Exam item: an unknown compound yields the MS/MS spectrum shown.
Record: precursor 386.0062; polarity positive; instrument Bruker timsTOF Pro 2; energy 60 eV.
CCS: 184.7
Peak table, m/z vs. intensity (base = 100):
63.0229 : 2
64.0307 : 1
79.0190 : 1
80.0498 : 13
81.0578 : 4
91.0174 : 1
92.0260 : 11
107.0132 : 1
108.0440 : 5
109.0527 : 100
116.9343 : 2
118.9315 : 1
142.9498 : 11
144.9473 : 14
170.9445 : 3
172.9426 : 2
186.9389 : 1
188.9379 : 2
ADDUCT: [M+H]+
FORMULA: C15H16BrNO4S
SMILES: CCCOc1cc(S(=O)(=O)Nc2ccccc2O)ccc1Br
